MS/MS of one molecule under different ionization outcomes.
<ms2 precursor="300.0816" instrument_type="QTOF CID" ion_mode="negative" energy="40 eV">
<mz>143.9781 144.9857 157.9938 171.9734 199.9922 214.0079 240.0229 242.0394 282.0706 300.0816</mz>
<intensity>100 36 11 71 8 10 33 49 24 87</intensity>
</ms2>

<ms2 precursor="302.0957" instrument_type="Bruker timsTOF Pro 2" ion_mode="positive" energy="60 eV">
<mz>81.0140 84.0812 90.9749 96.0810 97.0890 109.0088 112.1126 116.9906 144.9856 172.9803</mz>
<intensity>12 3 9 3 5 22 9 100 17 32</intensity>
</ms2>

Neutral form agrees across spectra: 301.0889 from 300.0816 as [M-H]-, 301.0884 from 302.0957 as [M+H]+.
1. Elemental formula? C14H17ClFNO3
2. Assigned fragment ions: from the [M-H]- precursor, 242.0394 C11H10ClFNO2-, 240.0229 C11H8ClFNO2-, 171.9734 C7H2ClFO2-, 144.9857 C6H3ClFO-, 143.9781 C6H2ClFO-
3. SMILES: CC(C)(O)C1CCCN1C(=O)c1cc(F)c(O)c(Cl)c1
4. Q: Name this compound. 2-chloro-6-fluoro-4-[2-(2-hydroxypropan-2-yl)pyrrolidine-1-carbonyl]phenol
